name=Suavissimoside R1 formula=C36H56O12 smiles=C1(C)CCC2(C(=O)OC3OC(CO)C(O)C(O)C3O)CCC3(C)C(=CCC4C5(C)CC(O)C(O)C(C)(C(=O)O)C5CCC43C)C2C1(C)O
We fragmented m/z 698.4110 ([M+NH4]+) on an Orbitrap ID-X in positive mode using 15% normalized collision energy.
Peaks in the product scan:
180.087 / 122
249.149 / 81
259.169 / 72
437.306 / 220
455.316 / 976
473.327 / 728
483.311 / 185
501.321 / 999
519.332 / 595
635.382 / 81
698.410 / 82
